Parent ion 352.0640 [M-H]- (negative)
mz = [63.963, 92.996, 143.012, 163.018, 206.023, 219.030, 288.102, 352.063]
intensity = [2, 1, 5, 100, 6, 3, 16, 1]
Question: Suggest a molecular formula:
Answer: C14H15F4NO3S
Question: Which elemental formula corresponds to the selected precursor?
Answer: C14H14F4NO3S-
Question: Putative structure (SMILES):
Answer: O=C(NCC1CCS(=O)(=O)CC1)c1ccc(F)c(C(F)(F)F)c1
Question: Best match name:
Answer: N-[(1,1-dioxo-1lambda6-thian-4-yl)methyl]-4-fluoro-3-(trifluoromethyl)benzamide
Question: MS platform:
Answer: Bruker timsTOF Pro 2
Question: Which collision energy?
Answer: 40 eV
Question: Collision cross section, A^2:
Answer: 175.5
